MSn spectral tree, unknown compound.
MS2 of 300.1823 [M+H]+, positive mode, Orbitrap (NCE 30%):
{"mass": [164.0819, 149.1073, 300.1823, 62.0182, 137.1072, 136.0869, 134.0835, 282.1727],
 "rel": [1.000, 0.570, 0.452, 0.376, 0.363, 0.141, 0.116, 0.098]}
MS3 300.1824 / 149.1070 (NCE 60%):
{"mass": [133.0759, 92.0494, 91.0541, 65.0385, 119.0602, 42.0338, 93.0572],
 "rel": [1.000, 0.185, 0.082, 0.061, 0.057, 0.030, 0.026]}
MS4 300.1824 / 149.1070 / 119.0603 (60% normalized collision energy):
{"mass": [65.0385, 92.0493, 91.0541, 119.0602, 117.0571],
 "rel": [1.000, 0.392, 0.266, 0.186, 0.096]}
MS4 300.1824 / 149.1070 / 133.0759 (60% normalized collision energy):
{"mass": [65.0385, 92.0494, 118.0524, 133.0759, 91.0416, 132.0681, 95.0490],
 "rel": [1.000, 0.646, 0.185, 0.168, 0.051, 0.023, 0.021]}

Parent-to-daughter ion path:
C16H22N5O+, minus C7H9N3O gives C9H13N2+, minus C2H6 gives C7H7N2+
C16H22N5O+, minus C7H9N3O gives C9H13N2+, minus CH4 gives C8H9N2+
FORMULA	C16H21N5O
SMILES	C1Cc2nc(C)nn2CC1C(=O)Nc1ccccc1N(C)C
